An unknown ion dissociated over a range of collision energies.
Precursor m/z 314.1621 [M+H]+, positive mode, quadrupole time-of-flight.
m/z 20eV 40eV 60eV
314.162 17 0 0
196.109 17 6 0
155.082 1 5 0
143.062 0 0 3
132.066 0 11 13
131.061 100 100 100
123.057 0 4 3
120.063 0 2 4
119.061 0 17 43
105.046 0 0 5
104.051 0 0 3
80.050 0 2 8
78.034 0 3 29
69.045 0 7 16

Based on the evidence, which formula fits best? C16H19N5O2. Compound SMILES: COC1CC(c2nc(C)no2)N(Cc2cnc3ccccn23)C1.
